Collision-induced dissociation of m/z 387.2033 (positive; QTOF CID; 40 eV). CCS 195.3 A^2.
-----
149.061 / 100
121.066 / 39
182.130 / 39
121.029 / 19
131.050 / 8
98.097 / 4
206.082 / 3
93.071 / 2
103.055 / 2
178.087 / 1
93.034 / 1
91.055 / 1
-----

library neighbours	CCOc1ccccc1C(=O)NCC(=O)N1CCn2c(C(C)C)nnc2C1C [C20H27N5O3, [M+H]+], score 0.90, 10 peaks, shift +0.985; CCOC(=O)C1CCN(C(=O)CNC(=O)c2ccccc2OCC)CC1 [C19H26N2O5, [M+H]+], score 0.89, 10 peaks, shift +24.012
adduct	[M+H]+
neutral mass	386.1954
formula	C20H26N4O4
fragments	206.082 C11H12NO3+; 182.130 C9H16N3O+; 149.061 C9H9O2+; 131.050 C9H7O+; 121.066 C8H9O+; 121.029 C7H5O2+; 98.097 C6H12N+
smiles	CCOc1ccccc1C(=O)NCC(=O)N1CCC(C)(c2nc(C)no2)CC1
